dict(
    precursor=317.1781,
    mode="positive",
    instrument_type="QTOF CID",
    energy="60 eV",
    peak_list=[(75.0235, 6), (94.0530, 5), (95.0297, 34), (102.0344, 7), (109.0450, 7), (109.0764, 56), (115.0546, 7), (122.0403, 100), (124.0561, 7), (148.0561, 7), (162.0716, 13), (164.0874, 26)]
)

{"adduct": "[M+H]+", "formula": "C17H21FN4O", "fragments": "164.0874 C10H11FN+, 162.0716 C10H9FN+, 122.0403 C7H5FN+, 115.0546 C9H7+, 109.0764 C6H9N2+, 109.0450 C7H6F+, 102.0344 C7H4N+, 95.0297 C6H4F+", "smiles": "O=C(NCc1cc(CC)n[nH]1)C1CCN(c2ccccc2F)C1"}
